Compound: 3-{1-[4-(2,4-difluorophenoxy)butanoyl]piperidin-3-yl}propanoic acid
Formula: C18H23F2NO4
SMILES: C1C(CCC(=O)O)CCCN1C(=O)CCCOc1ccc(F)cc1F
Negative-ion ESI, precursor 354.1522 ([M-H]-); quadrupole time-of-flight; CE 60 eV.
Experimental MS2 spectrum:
| mass/charge | Int. |
| ----- | ----- |
| 89.0025 | 140 |
| 109.0088 | 139 |
| 129.0154 | 999 |
Collision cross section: 180.2
